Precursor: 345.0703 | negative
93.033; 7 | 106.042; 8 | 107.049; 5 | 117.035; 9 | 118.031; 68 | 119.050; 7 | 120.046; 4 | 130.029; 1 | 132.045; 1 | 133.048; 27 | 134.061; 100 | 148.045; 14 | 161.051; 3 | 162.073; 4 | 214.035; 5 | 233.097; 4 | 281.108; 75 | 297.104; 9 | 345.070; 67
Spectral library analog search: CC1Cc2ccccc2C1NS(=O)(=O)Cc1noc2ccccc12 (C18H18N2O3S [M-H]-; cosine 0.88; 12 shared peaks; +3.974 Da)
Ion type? [M-H]-
Possible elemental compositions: C11H17ClF6O3 (+1.5 ppm), C17H15FN2O3S (-3.4 ppm), C10H15N6O6P (-4.3 ppm), C7H14Cl2F2N10 (+8.0 ppm), C13H14F3N4O2P (-8.9 ppm); 114 CHNOPSFCl formulas within 10 ppm
Provide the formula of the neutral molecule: C17H15FN2O3S
Major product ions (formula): 214.035 C9H9FNO2S-, 134.061 C8H8NO-, 120.046 C7H6NO-, 117.035 C8H5O-
Inferred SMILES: O=S(=O)(Cc1noc2ccccc12)NC1CCc2ccc(F)cc21
Exam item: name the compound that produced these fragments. 1-(1,2-benzoxazol-3-yl)-N-(6-fluoro-2,3-dihydro-1H-inden-1-yl)methanesulfonamide
Instrument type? Bruker timsTOF Pro 2
Collision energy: 20 eV
CCS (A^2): 186.1
